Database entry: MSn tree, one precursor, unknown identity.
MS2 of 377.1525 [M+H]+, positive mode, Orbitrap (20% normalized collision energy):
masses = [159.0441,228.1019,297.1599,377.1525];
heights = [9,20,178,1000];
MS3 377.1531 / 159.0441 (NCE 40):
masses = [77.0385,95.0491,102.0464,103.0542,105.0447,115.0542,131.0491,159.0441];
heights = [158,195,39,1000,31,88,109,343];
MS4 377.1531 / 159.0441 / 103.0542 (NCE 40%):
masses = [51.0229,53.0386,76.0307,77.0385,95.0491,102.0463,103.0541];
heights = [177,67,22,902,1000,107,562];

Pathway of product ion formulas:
C19H25N2O4S+, minus C9H18N2O2S gives C10H7O2+, minus C2O2 gives C8H7+
Q: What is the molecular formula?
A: C19H24N2O4S
Q: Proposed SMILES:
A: CS(=O)(=O)Cc1c(C(=O)N2CCC(N3CCCC3)C2)oc2ccccc12
Q: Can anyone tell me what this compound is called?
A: 1'-[3-(methanesulfonylmethyl)-1-benzofuran-2-carbonyl]-1,3'-bipyrrolidine
